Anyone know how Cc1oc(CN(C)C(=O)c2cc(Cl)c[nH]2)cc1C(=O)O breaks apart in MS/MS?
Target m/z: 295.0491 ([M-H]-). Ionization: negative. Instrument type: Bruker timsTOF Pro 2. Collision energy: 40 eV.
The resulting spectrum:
strong (>30%): 181.9889 124.0771 [C7H10NO-] 99.9957 [C4H3ClN-] 157.0180 [C6H6ClN2O-]
medium (5-30%): 197.0132 67.0188 [C4H3O-] 108.0461 [C6H6NO-] 126.9836 [C5H2ClNO-] 165.9935 171.0332 [C7H8ClN2O-] 94.0296 [C5H4NO-] 98.9883 [C4H2ClN-]
